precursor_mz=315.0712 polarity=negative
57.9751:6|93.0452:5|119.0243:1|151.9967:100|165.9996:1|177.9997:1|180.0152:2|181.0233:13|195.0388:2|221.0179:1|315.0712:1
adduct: [M-H]-
formula: C15H13FN4OS
fragments: 181.0233 C8H6FN2S-, 93.0452 C5H5N2-
smiles: c12cccc(F)c1nc(N(C)CC(=O)Nc1cccnc1)s2
instrument: Orbitrap ID-X
collision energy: NCE 45
